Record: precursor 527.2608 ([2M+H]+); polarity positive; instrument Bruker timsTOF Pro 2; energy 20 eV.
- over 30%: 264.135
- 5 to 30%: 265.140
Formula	C13H17N3O3
Fragments	264.135 C13H18N3O3+
